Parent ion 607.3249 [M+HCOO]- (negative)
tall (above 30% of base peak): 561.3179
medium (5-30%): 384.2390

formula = C31H42N6O4
fragments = 561.3179 C31H41N6O4-
neutral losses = CH2O2 (formic acid from the adduct) to 561.3179
rdbe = 14
class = Organoheterocyclic compounds > Diazinanes > Piperazines
name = Tandutinib
smiles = COc1cc2c(N3CCN(C(=O)Nc4ccc(OC(C)C)cc4)CC3)ncnc2cc1OCCCN1CCCCC1
instrument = Orbitrap ID-X
collision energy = NCE 15%
